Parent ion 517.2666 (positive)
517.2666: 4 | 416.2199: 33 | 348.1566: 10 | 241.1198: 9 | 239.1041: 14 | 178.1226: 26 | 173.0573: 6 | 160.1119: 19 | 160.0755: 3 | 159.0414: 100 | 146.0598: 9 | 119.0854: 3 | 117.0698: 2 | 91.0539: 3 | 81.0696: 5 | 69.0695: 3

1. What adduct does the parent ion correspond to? [M+H]+
2. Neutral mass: 516.2600
3. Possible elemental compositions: C23H36F3N6O2P (+0.7 ppm), C32H34F2N2O2 (+0.9 ppm), C29H35F3N2O3 (-1.3 ppm), C20H43ClFN6O2PS (+2.9 ppm), C21H36F4N4O6 (+4.3 ppm); 122 CHNOPSFCl formulas within 5 ppm
4. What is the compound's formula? C29H35F3N2O3
5. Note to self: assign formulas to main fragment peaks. 416.2199 C25H29F3NO+; 239.1041 C14H14F3+; 178.1226 C11H16NO+; 160.1119 C11H14N+; 159.0414 C8H6F3+
6. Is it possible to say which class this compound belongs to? Trifluoromethylbenzenes
7. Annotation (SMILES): CCc1cc(C(C)=NOCc2ccc(C3CCCCC3)c(C(F)(F)F)c2)ccc1CN1CC(C(=O)O)C1
8. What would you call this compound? Siponimod
9. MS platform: Orbitrap ID-X
10. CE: merged NCE 20/30/60
